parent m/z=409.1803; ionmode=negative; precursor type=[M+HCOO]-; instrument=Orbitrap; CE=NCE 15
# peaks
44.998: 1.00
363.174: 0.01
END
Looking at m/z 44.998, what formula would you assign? CHO2-. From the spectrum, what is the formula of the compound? C19H28N2O3S. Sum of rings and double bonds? 7. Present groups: amide, methoxy, carbamate, thioether, benzene ring, piperidine. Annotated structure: CC(C)Sc1ccc(CC(=O)NCC2CCN(C(=O)OC)CC2)cc1.
